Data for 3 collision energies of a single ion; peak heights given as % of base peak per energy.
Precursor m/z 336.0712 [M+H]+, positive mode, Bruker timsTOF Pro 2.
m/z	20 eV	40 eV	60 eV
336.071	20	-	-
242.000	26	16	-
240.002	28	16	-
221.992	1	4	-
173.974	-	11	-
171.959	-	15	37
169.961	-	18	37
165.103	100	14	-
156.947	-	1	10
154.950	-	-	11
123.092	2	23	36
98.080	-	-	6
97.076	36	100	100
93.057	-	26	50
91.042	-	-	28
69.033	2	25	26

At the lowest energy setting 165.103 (C9H13N2O+) is the base peak; at the highest, 97.076 (C5H9N2+) is.
{"fragments": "240.002 C10H11BrNO+; 169.961 C6H5BrN+; 165.103 C9H13N2O+; 154.950 C6H4Br+; 123.092 C7H11N2+; 97.076 C5H9N2+; 93.057 C6H7N+; 91.042 C6H5N+", "formula": "C15H18BrN3O", "smiles": "Cc1cc(C)n(C(C)CC(=O)Nc2ccc(Br)cc2)n1"}
